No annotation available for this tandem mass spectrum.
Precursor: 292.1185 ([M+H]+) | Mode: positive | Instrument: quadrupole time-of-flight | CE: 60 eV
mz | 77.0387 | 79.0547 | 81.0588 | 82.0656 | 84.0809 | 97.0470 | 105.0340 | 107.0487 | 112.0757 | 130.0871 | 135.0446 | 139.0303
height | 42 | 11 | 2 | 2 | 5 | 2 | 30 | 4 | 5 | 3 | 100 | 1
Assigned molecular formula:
C15H17NO5
functional_groups:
carboxylic acid, amide, benzene ring, piperidine
What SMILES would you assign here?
O=C(O)C1CCN(C(=O)Cc2ccc3c(c2)OCO3)CC1
